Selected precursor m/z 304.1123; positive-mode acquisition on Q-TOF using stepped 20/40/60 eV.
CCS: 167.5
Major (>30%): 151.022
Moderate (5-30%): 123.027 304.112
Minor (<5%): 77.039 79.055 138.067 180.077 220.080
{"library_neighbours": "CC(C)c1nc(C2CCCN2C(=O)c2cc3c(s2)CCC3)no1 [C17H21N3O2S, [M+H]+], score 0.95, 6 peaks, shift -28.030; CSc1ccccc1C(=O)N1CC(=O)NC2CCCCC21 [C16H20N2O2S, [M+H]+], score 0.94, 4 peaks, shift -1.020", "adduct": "[M+H]+", "neutral_mass": "303.1041", "candidate_formulas": "C9H23Cl2N5S (-0.3 ppm), C11H20ClF2NO4 (+0.4 ppm), C15H17N3O2S (+2.9 ppm), C8H17F3N5O2P (-7.2 ppm), C10H15F2N7S (-9.1 ppm); 44 CHNOPSFCl formulas within 10 ppm", "formula": "C15H17N3O2S", "fragments": "151.022 C8H7OS+, 123.027 C7H7S+", "smiles": "Cc1nc(C2CCCN2C(=O)c2cc3c(s2)CCC3)no1"}
